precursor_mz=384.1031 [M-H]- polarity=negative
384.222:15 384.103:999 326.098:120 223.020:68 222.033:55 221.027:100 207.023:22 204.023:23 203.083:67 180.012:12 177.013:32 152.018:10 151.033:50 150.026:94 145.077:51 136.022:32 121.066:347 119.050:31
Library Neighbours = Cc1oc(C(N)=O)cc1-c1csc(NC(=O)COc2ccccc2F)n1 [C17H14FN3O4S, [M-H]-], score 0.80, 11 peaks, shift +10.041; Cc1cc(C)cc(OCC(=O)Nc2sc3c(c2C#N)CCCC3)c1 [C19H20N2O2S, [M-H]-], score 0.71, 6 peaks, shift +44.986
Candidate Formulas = C12H19N9O2S2 (+0.2 ppm), C19H19N3O4S (+1.9 ppm), C12H22ClFN5O4P (+5.7 ppm), C8H23Cl2F2N9S (-10.0 ppm); 137 CHNOPSFCl formulas within 10 ppm
Formula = C19H19N3O4S
Groups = amide; benzene ring; furan; thiazole
Smiles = Cc1ccc(OCC(=O)Nc2nc(-c3cc(C(N)=O)oc3C)cs2)cc1C
Instrument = Bruker timsTOF Pro 2
Collision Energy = stepped 20/40/60 eV
Ccs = 204.0
